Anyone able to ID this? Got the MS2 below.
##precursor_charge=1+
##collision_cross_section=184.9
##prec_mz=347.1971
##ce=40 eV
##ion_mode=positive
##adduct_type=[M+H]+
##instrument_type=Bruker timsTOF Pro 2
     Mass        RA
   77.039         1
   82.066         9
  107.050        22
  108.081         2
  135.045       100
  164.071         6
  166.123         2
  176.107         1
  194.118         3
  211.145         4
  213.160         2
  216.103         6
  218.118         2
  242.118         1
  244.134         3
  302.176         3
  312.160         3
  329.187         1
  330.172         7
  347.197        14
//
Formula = C19H26N2O4
Smiles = NC(=O)C1CCOC1CC1CCN(Cc2ccc(C(=O)O)cc2)CC1
